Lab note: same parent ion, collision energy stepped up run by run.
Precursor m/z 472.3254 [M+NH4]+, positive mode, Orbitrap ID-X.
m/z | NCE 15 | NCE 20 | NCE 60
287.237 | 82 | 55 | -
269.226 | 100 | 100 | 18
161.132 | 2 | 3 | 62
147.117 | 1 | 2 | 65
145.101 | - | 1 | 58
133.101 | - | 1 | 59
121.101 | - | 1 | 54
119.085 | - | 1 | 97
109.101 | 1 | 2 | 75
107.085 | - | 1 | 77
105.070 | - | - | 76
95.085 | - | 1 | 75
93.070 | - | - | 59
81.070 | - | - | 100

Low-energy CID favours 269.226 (C20H29+), whereas high-energy CID favours 81.070 (C6H9+).
fragments: 287.237 C20H31O+; 269.226 C20H29+; 161.132 C12H17+; 147.117 C11H15+; 145.101 C11H13+; 133.101 C10H13+; 121.101 C9H13+; 119.085 C9H11+
formula: C25H42O7
smiles: C=C1C(OC2OCC(O)C(O)C2O)CC2C(C)(C)C(O)CCC2(C)C1CCC(C)=CCO
